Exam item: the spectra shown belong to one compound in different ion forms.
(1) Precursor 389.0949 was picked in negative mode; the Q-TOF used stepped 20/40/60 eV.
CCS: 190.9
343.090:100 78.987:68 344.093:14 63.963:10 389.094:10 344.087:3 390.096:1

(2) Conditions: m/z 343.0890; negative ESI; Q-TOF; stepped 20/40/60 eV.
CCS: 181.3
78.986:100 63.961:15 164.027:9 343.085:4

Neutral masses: 344.0967 from 389.0949 as [M+HCOO]-, 344.0963 from 343.0890 as [M-H]-.
{"formula": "C15H21ClN2O3S", "fragments": "from the [M+HCOO]- precursor, 343.090 C15H20ClN2O3S-; 78.987 CH3O2S-; 63.963 O2S-", "smiles": "CC(CCS(C)(=O)=O)NC(=O)NC1CCc2c(Cl)cccc21", "name": "1-(4-chloro-2,3-dihydro-1H-inden-1-yl)-3-(4-methanesulfonylbutan-2-yl)urea"}
